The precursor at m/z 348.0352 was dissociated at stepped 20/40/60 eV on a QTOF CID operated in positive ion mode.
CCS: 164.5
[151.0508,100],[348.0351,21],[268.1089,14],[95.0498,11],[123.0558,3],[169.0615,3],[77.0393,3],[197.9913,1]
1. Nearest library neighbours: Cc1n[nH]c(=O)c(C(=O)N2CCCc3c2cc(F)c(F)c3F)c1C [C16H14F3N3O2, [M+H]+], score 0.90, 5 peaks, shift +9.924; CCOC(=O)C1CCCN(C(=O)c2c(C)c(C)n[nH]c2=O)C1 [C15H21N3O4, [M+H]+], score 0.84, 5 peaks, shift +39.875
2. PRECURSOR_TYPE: [M+H]+
3. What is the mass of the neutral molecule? 347.0269
4. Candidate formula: C15H14BrN3O2
5. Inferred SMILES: Cc1n[nH]c(=O)c(C(=O)N2CCc3ccc(Br)cc32)c1C
